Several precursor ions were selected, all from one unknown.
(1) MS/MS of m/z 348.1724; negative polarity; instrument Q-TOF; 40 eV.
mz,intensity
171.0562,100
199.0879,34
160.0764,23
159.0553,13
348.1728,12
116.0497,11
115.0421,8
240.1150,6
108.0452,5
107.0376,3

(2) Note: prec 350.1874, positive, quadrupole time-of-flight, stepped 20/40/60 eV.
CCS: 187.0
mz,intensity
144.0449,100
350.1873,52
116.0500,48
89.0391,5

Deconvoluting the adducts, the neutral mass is 349.1797 from 348.1724 as [M-H]-, 349.1801 from 350.1874 as [M+H]+.
formula: C21H23N3O2
fragments: from the [M+H]+ precursor, 144.0449 C9H6NO+, 116.0500 C8H6N+, 89.0391 C7H5+
smiles: COc1ccccc1N1CCC(CNC(=O)c2ccc3cc[nH]c3c2)C1
